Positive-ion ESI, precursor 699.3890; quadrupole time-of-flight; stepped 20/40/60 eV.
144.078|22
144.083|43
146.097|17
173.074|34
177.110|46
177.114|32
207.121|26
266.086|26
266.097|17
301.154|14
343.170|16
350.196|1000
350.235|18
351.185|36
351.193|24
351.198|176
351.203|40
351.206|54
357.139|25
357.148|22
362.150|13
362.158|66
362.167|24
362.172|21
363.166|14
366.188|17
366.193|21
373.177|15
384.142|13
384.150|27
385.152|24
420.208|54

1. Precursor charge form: [2M+H]+
2. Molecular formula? C20H23N5O
3. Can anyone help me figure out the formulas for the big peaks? 350.196 C20H24N5O+, 177.114 C9H13N4+
4. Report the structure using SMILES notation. C(C(=O)N1CCc2nnc(NCC)cc2C1)n1c(C)cc2ccccc21
